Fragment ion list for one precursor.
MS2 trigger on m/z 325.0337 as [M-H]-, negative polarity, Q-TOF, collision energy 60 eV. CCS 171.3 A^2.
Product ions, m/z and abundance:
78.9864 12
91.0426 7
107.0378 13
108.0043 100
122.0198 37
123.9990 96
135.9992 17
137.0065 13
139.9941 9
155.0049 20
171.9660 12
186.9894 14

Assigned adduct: [M-H]-. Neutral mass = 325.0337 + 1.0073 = 326.0410 Da.
For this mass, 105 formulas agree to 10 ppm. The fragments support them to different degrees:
C8H9F3N6O3S +0.3 ppm, 96%
C10H15FN2O5S2 +1.0 ppm, 100%
C9H13F2N4O3PS -1.3 ppm, 96%
C10H13ClF2N4O2S -1.9 ppm, 96%
C13H14N2O4S2 +4.5 ppm, 100%
Result: C13H14N2O4S2 (+4.5 ppm, RDBE 8). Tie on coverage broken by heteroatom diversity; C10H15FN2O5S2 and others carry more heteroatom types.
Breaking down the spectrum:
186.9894 C7H7O2S2-, loss of C6H6N2O2
155.0049 C6H5NO2S-, loss of C7H8NO2S
137.0065 C7H5OS-, loss of C6H8N2O3S
135.9992 C7H4OS-, loss of C6H9N2O3S
123.9990 C6H4OS-, loss of C7H9N2O3S
122.0198 C7H6S-, loss of C6H7N2O4S
108.0043 C6H4S-, loss of C7H9N2O4S
Annotation: c1(S(C)(=O)=O)ccc(SCC(=O)Nc2cc(C)no2)cc1, C13H14N2O4S2
